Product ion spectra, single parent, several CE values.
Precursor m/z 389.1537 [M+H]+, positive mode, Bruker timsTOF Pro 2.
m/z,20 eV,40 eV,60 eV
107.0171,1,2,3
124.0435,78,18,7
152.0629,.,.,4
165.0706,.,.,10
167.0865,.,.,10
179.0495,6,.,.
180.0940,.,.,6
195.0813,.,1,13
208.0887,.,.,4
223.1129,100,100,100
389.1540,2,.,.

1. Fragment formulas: 223.1129 C16H15O+; 195.0813 C14H11O+; 167.0865 C13H11+; 124.0435 C3H10NO2S+
2. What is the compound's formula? C20H24N2O4S
3. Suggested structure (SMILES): CC1Cc2cc(-c3ccc(CNC(=O)NCCS(C)(=O)=O)cc3)ccc2O1
